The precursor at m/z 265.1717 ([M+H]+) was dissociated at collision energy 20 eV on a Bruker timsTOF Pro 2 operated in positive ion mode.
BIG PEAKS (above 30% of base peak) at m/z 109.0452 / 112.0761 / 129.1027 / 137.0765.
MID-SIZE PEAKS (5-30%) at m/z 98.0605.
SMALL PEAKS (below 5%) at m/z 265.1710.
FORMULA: C15H21FN2O
SMILES: CCC(NC1CCC(=O)N(C)C1)c1ccccc1F
